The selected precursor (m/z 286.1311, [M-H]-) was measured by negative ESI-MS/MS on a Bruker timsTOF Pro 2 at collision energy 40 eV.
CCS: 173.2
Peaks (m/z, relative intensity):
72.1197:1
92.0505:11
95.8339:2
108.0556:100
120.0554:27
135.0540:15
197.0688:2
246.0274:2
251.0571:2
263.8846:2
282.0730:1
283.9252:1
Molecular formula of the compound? C14H17N5O2
Deduced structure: Cc1ccncc1C(=O)NCC1CCOC1c1ncn[nH]1
